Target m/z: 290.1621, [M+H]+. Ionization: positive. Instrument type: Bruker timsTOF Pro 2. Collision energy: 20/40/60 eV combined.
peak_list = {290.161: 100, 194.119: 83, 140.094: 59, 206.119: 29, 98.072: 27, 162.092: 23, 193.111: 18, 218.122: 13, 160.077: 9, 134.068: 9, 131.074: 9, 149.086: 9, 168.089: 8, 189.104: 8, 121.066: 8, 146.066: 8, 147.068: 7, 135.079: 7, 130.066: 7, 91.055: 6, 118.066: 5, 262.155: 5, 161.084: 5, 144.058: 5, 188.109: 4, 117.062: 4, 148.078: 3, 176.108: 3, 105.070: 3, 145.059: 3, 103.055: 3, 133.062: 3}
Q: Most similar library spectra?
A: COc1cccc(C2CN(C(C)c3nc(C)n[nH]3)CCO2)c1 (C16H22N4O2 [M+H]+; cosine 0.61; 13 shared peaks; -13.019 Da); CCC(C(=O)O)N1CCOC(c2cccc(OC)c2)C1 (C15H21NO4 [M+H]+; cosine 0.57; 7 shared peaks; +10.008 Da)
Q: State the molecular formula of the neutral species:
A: C14H19N5O2
Q: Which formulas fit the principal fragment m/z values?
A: 206.119 C12H16NO2+, 194.119 C11H16NO2+, 162.092 C10H12NO+, 160.077 C10H10NO+, 140.094 C5H10N5+
Q: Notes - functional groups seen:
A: methoxy; tertiary amine; benzene ring; morpholine
Q: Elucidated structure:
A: COc1cccc(C2CN(Cc3nnn(C)n3)CCO2)c1
Q: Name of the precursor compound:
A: 2-(3-methoxyphenyl)-4-[(2-methyl-2H-1,2,3,4-tetrazol-5-yl)methyl]morpholine
